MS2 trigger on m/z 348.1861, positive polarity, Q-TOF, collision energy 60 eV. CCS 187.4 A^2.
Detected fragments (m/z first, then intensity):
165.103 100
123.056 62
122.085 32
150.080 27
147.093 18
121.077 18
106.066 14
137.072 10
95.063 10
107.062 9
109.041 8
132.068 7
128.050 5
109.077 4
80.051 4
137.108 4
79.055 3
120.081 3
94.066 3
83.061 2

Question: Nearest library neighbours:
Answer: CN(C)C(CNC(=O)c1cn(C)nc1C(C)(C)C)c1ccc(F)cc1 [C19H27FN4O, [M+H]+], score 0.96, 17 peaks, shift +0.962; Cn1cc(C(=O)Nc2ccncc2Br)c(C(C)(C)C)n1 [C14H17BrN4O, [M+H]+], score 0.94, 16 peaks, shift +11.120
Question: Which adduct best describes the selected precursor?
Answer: [M+H]+
Question: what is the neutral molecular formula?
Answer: C17H25N5OS
Question: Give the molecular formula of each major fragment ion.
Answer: 165.103 C9H13N2O+, 147.093 C9H11N2+, 122.085 C7H10N2+
Question: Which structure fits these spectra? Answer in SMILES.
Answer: Cc1csc(N2CCN(C(=O)c3cn(C)nc3C(C)(C)C)CC2)n1
Question: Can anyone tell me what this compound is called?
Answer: 1-(3-tert-butyl-1-methyl-1H-pyrazole-4-carbonyl)-4-(4-methyl-1,3-thiazol-2-yl)piperazine
